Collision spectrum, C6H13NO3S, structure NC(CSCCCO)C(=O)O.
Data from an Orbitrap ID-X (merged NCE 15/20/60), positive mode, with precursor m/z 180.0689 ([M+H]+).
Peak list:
over 30%: [91.0210 [C3H7OS+] 163.0424 [C6H11O3S+]]
5 to 30%: [62.9898 44.9793 [CHS+] 58.9949 [C2H3S+] 73.0104 [C3H5S+]]
up to 5%: [180.0691 [C6H14NO3S+] 59.0490 [C3H7O+] 41.0385 [C3H5+]]
